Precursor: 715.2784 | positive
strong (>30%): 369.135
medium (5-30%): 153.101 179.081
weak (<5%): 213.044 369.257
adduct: [2M+Na]+
formula: C17H22N4O2S
smiles: CNC(=O)C(C)(C)CNC(=O)Nc1nc(Cc2ccccc2)cs1
instrument: Bruker timsTOF Pro 2
collision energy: 40 eV
ccs: 270.9
